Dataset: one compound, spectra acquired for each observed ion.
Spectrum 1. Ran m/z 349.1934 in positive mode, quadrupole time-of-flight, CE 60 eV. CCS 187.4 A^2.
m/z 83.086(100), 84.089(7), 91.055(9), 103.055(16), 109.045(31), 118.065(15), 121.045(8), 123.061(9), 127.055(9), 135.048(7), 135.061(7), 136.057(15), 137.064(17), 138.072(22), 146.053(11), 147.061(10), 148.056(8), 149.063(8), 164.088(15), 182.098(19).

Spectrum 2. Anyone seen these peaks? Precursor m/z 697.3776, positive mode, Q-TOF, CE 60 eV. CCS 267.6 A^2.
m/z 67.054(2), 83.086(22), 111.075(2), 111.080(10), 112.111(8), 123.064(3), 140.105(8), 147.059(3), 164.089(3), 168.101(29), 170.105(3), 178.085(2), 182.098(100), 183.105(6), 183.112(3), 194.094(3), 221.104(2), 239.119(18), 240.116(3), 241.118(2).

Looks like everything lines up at 348.1861 from 349.1934 as [M+H]+; 348.1852 from 697.3776 as [2M+H]+ neutral.
Q: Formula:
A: C19H25FN2O3
Q: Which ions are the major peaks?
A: from the [2M+H]+ precursor, 239.119 C12H16FN2O2+; 182.098 C10H13FNO+; 168.101 C9H14NO2+; 111.080 C7H11O+; 83.086 C6H11+
Q: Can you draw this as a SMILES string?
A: O=C(NCC(=O)N1CCOC(c2cccc(F)c2)C1)C1CCCCC1
